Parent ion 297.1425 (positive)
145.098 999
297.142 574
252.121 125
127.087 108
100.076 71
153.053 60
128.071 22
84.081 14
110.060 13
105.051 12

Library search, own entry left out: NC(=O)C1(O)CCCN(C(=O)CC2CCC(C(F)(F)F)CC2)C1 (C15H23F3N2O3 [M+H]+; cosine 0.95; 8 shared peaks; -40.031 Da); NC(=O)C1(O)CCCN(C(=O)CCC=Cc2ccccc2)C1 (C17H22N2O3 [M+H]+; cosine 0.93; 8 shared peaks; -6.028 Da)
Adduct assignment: [M+H]+
Enter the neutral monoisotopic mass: 296.1348
Give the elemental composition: C12H19F3N2O3
Q: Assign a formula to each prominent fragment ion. 252.121 C11H17F3NO2+, 153.053 C6H8F3O+, 145.098 C6H13N2O2+, 127.087 C6H11N2O+, 100.076 C5H10NO+
Groups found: amide; alcohol; piperidine; trifluoromethyl
SMILES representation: CC(C)(CC(=O)N1CCCC(O)(C(N)=O)C1)C(F)(F)F
Which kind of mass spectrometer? Bruker timsTOF Pro 2
CE: 20 eV
CCS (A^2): 156.1
